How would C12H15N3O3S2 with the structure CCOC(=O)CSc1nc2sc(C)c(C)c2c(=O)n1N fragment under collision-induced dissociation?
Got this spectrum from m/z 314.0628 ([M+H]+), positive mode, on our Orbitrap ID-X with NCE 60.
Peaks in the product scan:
213.015 (43, C8H9N2OS2+), 210.999 (37, C8H7N2OS2+), 195.988 (100, C8H6NOS2+), 193.996 (28, C8H6N2S2+), 192.989 (7, C8H5N2S2+), 184.042 (11), 182.027 (6), 179.027 (15, C8H7N2OS+), 171.035 (11), 167.993 (6), 166.032 (47), 154.032 (17), 153.024 (5), 152.016 (18), 124.021 (10), 97.010 (8)
